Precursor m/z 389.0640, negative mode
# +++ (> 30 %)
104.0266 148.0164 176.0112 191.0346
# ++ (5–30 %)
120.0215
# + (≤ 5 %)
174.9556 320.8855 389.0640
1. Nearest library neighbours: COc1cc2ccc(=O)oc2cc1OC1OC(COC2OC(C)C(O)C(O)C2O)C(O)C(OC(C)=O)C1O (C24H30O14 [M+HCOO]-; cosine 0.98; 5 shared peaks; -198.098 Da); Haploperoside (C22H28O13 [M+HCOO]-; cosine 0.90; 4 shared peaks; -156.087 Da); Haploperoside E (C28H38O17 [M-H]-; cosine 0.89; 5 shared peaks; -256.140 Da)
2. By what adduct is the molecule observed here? [M+Cl]-
3. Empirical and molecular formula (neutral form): C16H18O9
4. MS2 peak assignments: 191.0346 C10H7O4-; 176.0112 C9H4O4-; 148.0164 C8H4O3-
5. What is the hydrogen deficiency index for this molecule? 8
6. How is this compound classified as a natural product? Shikimates and Phenylpropanoids / Coumarins / Simple coumarins
7. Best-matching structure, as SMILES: COc1cc2ccc(=O)oc2cc1OC1OC(CO)C(O)C(O)C1O
8. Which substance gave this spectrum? Scopolin
9. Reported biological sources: Murraya paniculata, Artemisia iwayomogi, Artemisia gmelinii and 33 more
10. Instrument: Orbitrap ID-X, MSn scans merged into one pseudo-MS2
11. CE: stepped or merged NCE 15/20/40/60
